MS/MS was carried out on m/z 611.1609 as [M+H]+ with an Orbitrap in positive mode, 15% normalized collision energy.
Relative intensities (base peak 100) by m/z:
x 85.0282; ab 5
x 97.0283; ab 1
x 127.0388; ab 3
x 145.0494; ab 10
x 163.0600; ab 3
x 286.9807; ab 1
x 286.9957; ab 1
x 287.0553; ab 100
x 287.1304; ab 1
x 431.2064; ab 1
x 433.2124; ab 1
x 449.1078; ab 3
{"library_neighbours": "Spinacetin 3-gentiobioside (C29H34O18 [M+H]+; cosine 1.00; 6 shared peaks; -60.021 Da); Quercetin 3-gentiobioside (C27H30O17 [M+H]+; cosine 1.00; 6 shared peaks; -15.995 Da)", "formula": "C27H30O16", "precursor_ion": "C27H31O16+", "fragments": "449.1078 C21H21O11+, 287.0553 C15H11O6+, 163.0600 C6H11O5+, 145.0494 C6H9O4+, 85.0282 C4H5O2+", "groups": "phenol; alcohol; glycoside; benzene ring", "name": "Kaempferol 3-O-gentiobioside", "smiles": "O=c1c(OC2OC(COC3OC(CO)C(O)C(O)C3O)C(O)C(O)C2O)c(-c2ccc(O)cc2)oc2cc(O)cc(O)c12"}
